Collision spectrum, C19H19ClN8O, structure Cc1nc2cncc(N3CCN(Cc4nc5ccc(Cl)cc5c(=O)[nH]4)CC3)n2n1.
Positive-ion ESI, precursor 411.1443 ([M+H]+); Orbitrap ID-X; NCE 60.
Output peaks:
tall, over 30%: 231.1357,202.1091,176.0934,148.0871,123.0667,82.0652,70.0652,56.0496
medium, 5 to 30%: 188.0933,135.0667,121.0761,97.0761
